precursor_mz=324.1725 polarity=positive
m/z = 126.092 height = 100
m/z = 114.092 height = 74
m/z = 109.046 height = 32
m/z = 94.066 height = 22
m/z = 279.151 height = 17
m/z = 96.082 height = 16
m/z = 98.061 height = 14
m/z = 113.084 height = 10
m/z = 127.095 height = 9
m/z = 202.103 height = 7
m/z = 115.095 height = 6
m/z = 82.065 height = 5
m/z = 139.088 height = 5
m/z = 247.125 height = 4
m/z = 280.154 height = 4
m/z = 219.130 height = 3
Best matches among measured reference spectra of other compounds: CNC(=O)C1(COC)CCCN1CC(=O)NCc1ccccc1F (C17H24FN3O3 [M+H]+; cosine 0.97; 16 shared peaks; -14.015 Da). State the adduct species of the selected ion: [M+H]+. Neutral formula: C16H22FN3O3. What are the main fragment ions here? 126.092 C7H12NO+; 114.092 C6H12NO+; 109.046 C7H6F+. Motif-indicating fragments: 109.046 = fluorobenzyl. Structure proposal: COCC1(C(N)=O)CCCN1CC(=O)NCc1ccccc1F. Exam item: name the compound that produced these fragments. 1-({[(2-fluorophenyl)methyl]carbamoyl}methyl)-2-(methoxymethyl)pyrrolidine-2-carboxamide. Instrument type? Bruker timsTOF Pro 2. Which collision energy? 40 eV. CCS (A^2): 176.2.
